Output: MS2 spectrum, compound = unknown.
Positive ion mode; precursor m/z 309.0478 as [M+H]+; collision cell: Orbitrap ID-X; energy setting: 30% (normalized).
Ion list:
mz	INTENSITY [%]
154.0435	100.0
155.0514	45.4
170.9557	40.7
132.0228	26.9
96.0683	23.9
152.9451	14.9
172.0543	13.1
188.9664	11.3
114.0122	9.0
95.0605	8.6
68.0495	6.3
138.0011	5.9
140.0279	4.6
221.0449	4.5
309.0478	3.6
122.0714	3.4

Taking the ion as [M+H]+, the neutral mass is 309.0478 - 1.0073 = 308.0405 Da.
Considering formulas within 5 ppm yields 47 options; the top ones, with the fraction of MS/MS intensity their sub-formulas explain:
C7H15F2N2O5PS -0.7 ppm, 80%
C12H12N4O2S2 +1.2 ppm, 94%
C8H15ClF2N2O4S -1.3 ppm, 86%
C9H13FN4O3S2 -2.6 ppm, 95%
Equal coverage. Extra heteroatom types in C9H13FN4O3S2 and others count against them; C12H12N4O2S2 stands (+1.2 ppm, RDBE 9).
Fragment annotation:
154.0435 C6H8N3S+, loss of C6H5NO2S
140.0279 C5H6N3S+, loss of C7H7NO2S
138.0011 C6H4NOS+, loss of C6H9N3OS
114.0122 C3H4N3S+, loss of C9H9NO2S
Substructure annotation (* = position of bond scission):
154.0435 *Cc1n[nH]c(=S)n1CC=C
140.0279 *c1n[nH]c(=S)n1CC=C
138.0011 *Sc1ccccc1[N+](*)=O
All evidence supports C12H12N4O2S2 with the connectivity C=CCn1c(CSc2ccccc2[N+](=O)[O-])n[nH]c1=S.
